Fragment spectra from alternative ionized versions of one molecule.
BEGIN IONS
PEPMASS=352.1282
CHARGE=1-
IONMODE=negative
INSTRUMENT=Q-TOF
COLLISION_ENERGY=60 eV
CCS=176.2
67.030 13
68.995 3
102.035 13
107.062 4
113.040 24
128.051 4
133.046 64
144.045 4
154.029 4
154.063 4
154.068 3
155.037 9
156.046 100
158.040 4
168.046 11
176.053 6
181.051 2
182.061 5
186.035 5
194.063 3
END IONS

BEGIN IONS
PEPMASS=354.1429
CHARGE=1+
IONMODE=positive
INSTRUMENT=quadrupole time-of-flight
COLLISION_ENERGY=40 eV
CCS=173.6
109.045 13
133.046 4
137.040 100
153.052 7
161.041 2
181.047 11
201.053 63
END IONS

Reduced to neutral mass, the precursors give 353.1355 from 352.1282 as [M-H]-, 353.1356 from 354.1429 as [M+H]+.
Write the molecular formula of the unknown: C17H18F3N3O2
Which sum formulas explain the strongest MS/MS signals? from the [M+H]+ precursor, 201.053 C10H8F3O+
Structure, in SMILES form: O=C(NC1CC(O)C1n1cccn1)c1ccccc1CCC(F)(F)F
